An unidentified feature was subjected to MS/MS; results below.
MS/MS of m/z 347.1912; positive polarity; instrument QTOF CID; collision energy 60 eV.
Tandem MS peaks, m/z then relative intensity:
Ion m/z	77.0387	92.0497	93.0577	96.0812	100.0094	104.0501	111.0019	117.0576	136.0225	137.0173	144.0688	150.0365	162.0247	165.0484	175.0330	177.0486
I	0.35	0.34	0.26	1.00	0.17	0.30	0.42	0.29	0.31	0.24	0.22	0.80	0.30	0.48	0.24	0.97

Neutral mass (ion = [M+H]+): 347.1912 - 1.0073 = 346.1839 Da.
Searched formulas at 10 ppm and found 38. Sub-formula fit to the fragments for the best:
C18H26N4OS +3.4 ppm, 100%
C10H22N10O4 +4.0 ppm, 88%
C11H23FN10S +7.9 ppm, 96%
In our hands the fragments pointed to C18H26N4OS: +3.4 ppm, RDBE 8.
Product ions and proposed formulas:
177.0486 C9H9N2S+, loss of C9H18N2O
165.0484 C8H9N2S+, loss of C10H18N2O
96.0812 C6H10N+, loss of C12H17N3OS
92.0497 C6H6N+, loss of C12H21N3OS
77.0387 C6H5+, loss of C12H22N4OS
The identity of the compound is CCCC(=O)NC1CCCN(Cc2c(C3CC3)nc3sccn23)C1, formula C18H26N4OS.
